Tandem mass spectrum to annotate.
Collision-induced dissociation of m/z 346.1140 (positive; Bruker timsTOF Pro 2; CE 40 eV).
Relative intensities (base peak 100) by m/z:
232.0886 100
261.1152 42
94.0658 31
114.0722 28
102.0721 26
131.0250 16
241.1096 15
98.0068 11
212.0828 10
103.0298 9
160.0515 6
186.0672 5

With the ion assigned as [M+H]+, the free molecule has mass 346.1140 - 1.0073 = 345.1067.
Mass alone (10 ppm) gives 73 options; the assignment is C16H16FN5OS, error +2.2 ppm, RDBE 11.
Explaining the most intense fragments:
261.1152 C13H14FN4O+, loss of C3H3NS
232.0886 C12H11FN3O+, loss of C4H6N2S
131.0250 C7H3N2O+, loss of C9H14FN3S
114.0722 C6H9FN+, loss of C10H8N4OS
102.0721 C5H9FN+, loss of C11H8N4OS
Fragment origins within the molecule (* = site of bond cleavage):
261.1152 *CN1CC(F)CC1CNC(=O)c1ccc(C#N)cn1
232.0886 *CC(F)CC(*)CNC(=O)c1ccc(C#N)cn1
131.0250 *C(=O)c1ccc(C#N)cn1
114.0722 *CC1CC(F)CN1C*
Taken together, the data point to N#Cc1ccc(C(=O)NCC2CC(F)CN2Cc2nccs2)nc1 (C16H16FN5OS).
